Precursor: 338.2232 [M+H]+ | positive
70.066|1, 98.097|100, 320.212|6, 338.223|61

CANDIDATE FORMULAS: C21H27N3O (+1.5 ppm), C18H28FN3O2 (-1.9 ppm), C20H32ClNO (-3.9 ppm), C18H31N3OS (-8.5 ppm); 17 CHNOPSFCl formulas within 10 ppm
FORMULA: C21H27N3O
FRAGMENTS: 320.212 C21H26N3+; 98.097 C6H12N+
SMILES: Cc1ccc(CC(=O)Nc2ccccc2NC2CCN(C)CC2)cc1
INSTRUMENT: Bruker timsTOF Pro 2
COLLISION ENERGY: 20 eV
CCS: 178.0
